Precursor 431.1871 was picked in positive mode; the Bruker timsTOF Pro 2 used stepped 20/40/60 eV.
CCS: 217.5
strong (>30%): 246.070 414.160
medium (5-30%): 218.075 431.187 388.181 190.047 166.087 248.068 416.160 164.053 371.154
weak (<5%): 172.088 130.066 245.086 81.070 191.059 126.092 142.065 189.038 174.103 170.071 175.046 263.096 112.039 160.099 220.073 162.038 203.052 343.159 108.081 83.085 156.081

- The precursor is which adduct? [M+H]+
- What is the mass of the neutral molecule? 430.1787
- Possible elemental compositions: C16H34N2O7S2 (-2.1 ppm), C20H26N6O3S (+2.6 ppm), C18H36Cl2N2O3S (-5.9 ppm), C13H28F5N4O4P (+7.0 ppm), C10H27F4N8O4P (-7.2 ppm); 165 CHNOPSFCl formulas within 10 ppm
- What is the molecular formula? C20H26N6O3S
- Which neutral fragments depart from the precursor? H3N (ammonia) to 414.160
- Rings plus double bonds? 11
- List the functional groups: amide; imide; urea; thioether; benzene ring
- Write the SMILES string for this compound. CCc1ccccc1-n1cnnc1SCC(=O)NC1CCC(C(=O)NC(N)=O)CC1
